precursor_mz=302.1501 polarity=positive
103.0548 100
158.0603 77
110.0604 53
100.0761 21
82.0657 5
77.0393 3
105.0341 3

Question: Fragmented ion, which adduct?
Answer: [M+H]+
Question: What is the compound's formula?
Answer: C16H19N3O3
Question: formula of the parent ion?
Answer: C16H20N3O3+
Question: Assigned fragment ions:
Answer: 158.0603 C10H8NO+; 110.0604 C6H8NO+; 100.0761 C5H10NO+
Question: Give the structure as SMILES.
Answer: O=C(NCc1ncc(-c2ccccc2)o1)C1(O)CCCNC1
Question: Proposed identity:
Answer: 3-hydroxy-N-[(5-phenyl-1,3-oxazol-2-yl)methyl]piperidine-3-carboxamide
Question: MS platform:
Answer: Bruker timsTOF Pro 2
Question: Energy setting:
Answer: 40 eV
Question: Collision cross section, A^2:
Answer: 181.3
